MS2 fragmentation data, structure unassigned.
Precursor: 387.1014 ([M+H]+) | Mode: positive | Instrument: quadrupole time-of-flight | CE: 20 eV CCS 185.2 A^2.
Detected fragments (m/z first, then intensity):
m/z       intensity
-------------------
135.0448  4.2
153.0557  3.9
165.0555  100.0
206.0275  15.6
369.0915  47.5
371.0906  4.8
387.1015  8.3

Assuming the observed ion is [M+H]+, M is 387.1014 - 1.0073 = 386.0941 Da.
Elemental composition C19H18N2O5S (+1.2 ppm, RDBE 12), picked from 182 formulas within 10 ppm.
Major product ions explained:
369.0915 C19H17N2O4S+, loss of water (H2O)
206.0275 C10H8NO2S+, loss of C9H11NO3
165.0555 C9H9O3+, loss of C10H10N2O2S
153.0557 C8H9O3+, loss of C11H10N2O2S
135.0448 C8H7O2+, loss of C11H12N2O3S; methylenedioxybenzyl or methoxybenzoyl
Result: 2-methoxy-5-{[(2-methyl-3-oxo-3,4-dihydro-2H-1,4-benzothiazin-6-yl)formamido]methyl}benzoic acid | C19H18N2O5S | COc1ccc(CNC(=O)c2ccc3c(c2)NC(=O)C(C)S3)cc1C(=O)O
Note: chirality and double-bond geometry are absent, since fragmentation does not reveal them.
